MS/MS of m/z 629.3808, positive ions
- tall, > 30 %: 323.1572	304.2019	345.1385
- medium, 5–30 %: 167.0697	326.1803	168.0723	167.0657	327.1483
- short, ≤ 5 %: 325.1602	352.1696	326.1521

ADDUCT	[2M+Na]+
FORMULA	C17H25N3O2
PRECURSOR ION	C34H50N6NaO4+
INSTRUMENT	Bruker timsTOF Pro 2
COLLISION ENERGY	40 eV
CCS	219.3
